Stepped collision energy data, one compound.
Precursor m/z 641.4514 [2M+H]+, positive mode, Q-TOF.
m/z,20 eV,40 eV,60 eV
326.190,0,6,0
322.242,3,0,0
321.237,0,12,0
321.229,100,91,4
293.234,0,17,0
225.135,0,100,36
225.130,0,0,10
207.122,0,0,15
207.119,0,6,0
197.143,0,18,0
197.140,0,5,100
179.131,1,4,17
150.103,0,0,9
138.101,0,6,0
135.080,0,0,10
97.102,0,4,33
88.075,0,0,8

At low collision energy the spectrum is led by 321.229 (C17H29N4O2+); at high energy, 197.140 (C9H17N4O+) takes over.
1. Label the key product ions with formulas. 321.229 C17H29N4O2+, 293.234 C16H29N4O+, 225.135 C10H17N4O2+, 207.122 C10H15N4O+, 197.140 C9H17N4O+, 179.131 C9H15N4+, 135.080 C9H11O+, 97.102 C7H13+
2. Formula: C17H28N4O2
3. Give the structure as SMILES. Cn1cc(N2CCN(CCOC3CCCCCC3)CC2=O)cn1
